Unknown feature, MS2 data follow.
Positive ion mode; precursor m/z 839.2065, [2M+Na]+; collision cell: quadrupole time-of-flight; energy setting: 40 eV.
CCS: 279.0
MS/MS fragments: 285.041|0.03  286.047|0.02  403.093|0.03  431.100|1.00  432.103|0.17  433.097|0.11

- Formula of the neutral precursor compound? C20H17ClN6O2
- Elucidated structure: CCc1onc(-c2ccccc2Cl)c1C(=O)NCc1nnnn1-c1ccccc1
